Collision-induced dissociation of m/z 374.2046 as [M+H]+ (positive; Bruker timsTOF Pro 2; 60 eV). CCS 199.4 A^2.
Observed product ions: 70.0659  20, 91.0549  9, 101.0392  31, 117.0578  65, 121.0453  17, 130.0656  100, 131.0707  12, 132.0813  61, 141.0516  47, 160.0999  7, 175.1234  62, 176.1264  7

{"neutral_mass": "373.1966", "precursor_ion": "C21H26F2N3O+", "fragments": "175.1234 C11H15N2+; 160.0999 C10H12N2+; 141.0516 C8H7F2+; 132.0813 C9H10N+; 130.0656 C9H8N+; 121.0453 C8H6F+; 117.0578 C8H7N+; 70.0659 C4H8N+", "formula": "C21H25F2N3O", "rdbe": "10", "groups": "amide, tertiary amine, benzene ring, pyridine, piperidine, aryl fluoride", "smiles": "CC(c1ccc(F)c(F)c1)N(C)C(=O)CN1CCC(c2ccncc2)CC1", "name": "N-[1-(3,4-difluorophenyl)ethyl]-N-methyl-2-[4-(pyridin-4-yl)piperidin-1-yl]acetamide"}
